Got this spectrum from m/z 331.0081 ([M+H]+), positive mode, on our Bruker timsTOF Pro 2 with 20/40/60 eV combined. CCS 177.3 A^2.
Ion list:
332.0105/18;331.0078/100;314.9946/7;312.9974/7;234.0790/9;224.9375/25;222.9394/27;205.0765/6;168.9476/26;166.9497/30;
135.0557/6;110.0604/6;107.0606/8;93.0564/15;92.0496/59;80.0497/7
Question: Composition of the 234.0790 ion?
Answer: C15H10N2O+
Question: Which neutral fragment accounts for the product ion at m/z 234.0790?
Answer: BrH2O
Question: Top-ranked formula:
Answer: C15H11BrN2O2
Question: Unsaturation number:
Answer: 11
Question: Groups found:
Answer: amide, benzene ring, pyridine, furan, aryl bromide
Question: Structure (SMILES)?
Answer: O=C(NCc1cccnc1)c1cc2cc(Br)ccc2o1
